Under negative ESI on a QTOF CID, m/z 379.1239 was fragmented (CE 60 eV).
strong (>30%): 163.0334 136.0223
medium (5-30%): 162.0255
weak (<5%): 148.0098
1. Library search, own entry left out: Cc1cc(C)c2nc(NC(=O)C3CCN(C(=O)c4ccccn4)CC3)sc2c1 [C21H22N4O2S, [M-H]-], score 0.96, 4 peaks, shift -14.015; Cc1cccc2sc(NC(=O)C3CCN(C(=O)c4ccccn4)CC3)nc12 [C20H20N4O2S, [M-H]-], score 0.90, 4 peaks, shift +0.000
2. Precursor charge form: [M-H]-
3. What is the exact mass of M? 380.1307
4. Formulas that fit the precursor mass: C16H23ClF2N2O4 (-0.7 ppm), C14H19F3N4O5 (+1.1 ppm), C20H20N4O2S (+1.3 ppm), C20H25FO2S2 (+8.4 ppm), C9H17F5N8O3 (-8.4 ppm); 134 CHNOPSFCl formulas within 10 ppm
5. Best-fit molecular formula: C20H20N4O2S
6. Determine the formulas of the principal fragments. 163.0334 C8H7N2S-; 162.0255 C8H6N2S-; 148.0098 C7H4N2S-; 136.0223 C7H6NS-
7. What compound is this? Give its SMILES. Cc1ccc2nc(NC(=O)C3CCN(C(=O)c4ccccn4)CC3)sc2c1
